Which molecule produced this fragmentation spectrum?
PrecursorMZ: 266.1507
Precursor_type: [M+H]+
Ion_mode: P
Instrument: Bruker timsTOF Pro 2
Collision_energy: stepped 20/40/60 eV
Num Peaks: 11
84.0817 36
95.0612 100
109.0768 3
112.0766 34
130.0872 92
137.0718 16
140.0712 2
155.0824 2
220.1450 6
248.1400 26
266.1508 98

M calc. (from [M+H]+): 266.1507 - 1.0073 = 265.1434 Da
10 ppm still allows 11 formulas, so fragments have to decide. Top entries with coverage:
C10H20FN3O4 -1.4 ppm, 51%
C13H19N3O3 +2.9 ppm, 100%
C11H24NO4P -3.3 ppm, 51%
C7H20N7O2P +6.8 ppm, 95%
Record: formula C13H19N3O3; mass accuracy +2.9 ppm; RDBE 6; chosen by fragment support.
How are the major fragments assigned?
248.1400 C13H18N3O2+, loss of water (H2O)
130.0872 C6H12NO2+, loss of C7H8N2O
112.0766 C6H10NO+, loss of C7H10N2O2
95.0612 C5H7N2+, loss of C8H13NO3
84.0817 C5H10N+, loss of C8H10N2O3; tetrahydropyridinium (piperidine type)
Substructures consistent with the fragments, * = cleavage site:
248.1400 *C(=O)C1CCCN(C(=O)CCc2cnn(C)c2)C1
130.0872 *N1CCCC(C(=O)O)C1
95.0612 *Cc1cnn(C)c1
84.0817 *C1CCCN(*)C1
On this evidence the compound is 1-[3-(1-methyl-1H-pyrazol-4-yl)propanoyl]piperidine-3-carboxylic acid (C13H19N3O3), SMILES Cn1cc(CCC(=O)N2CCCC(C(=O)O)C2)cn1.
